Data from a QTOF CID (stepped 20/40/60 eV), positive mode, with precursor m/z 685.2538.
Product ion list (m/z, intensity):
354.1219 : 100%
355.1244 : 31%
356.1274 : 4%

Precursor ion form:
[2M+Na]+
Best-fit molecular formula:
C20H17N3O2
Main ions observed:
354.1219 C20H17N3NaO2+
Double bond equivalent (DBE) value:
14
